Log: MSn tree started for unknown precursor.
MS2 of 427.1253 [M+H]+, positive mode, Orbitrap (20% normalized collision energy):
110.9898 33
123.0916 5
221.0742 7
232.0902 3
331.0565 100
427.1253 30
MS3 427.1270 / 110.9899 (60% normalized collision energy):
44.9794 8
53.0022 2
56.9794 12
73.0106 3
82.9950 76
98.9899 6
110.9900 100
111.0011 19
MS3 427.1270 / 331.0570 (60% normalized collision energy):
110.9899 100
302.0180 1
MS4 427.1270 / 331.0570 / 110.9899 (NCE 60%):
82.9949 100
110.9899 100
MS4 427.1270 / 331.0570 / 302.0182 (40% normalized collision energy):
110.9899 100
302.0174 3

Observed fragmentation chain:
C21H23N4O2S2+, minus C16H20N4OS gives C5H3OS+
C21H23N4O2S2+, minus C5H8N2 gives C16H15N2O2S2+, minus C11H12N2OS gives C5H3OS+
C21H23N4O2S2+, minus C5H8N2 gives C16H15N2O2S2+, minus C2H5 gives C14H10N2O2S2+
FORMULA	C21H22N4O2S2
SMILES	CCOc1cccc2sc(N(CCn3nc(C)cc3C)C(=O)c3cccs3)nc12
